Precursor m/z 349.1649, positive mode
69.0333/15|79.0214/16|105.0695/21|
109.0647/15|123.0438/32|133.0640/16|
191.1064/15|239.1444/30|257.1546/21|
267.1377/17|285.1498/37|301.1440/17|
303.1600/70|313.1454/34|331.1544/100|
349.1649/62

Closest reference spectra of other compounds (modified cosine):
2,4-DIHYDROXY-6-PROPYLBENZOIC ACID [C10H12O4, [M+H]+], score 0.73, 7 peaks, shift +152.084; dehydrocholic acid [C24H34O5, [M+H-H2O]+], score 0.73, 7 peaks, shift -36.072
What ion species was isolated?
[M+H]+
Candidate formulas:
C19H24O6 (+1.0 ppm), C13H17FN10O (+1.6 ppm), C14H24F4O5 (+4.7 ppm), C20H25FO2S (+4.9 ppm); 34 CHNOPSFCl formulas within 5 ppm
Formula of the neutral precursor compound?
C19H24O6
Neutral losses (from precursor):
H2O (water) to 331.1544, CH2O2 (formic acid (or H2O + CO)) to 303.1600
Class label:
Lipids and lipid-like molecules > Steroids and steroid derivatives > Steroid lactones
Natural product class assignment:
Terpenoids > Triterpenoids
SMILES:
CC1=CC(=O)C(O)C2(C)C1CC(=O)C1(C)C3C(=O)OC(C3C)C(O)C12
Compound:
Eurycomalactone
Which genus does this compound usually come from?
Eurycoma
MS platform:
Orbitrap ID-X
Collision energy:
NCE 20/30/60 merged
